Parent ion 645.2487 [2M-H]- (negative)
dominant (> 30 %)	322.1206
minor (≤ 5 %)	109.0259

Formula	C18H17N3O3
Precursor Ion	C36H33N6O6-
Fragments	322.1206 C18H16N3O3-
Instrument	Bruker timsTOF Pro 2
Collision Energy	20 eV
Ccs	232.0
